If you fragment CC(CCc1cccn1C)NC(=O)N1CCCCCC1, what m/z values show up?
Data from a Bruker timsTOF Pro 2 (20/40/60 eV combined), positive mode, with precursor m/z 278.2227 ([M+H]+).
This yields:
70.0652: 3 (C4H8N+) / 81.0700: 3 (C6H9+) / 83.0856: 16 (C6H11+) / 93.0578: 2 (C6H7N+) / 94.0654: 41 (C6H8N+) / 98.0968: 19 (C6H12N+) / 100.1123: 86 (C6H14N+) / 120.0810: 3 (C8H10N+) / 122.0604: 13 (C7H8NO+) / 126.0917: 100 (C7H12NO+) /
136.1123: 5 (C9H14N+) / 143.1179: 3 (C7H15N2O+) / 161.1077: 10 (C10H13N2+) / 179.1184: 47 (C10H15N2O+) / 197.1653: 3 (C11H21N2O+) / 278.2233: 41 (C16H28N3O+)
CCS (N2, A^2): 166.5
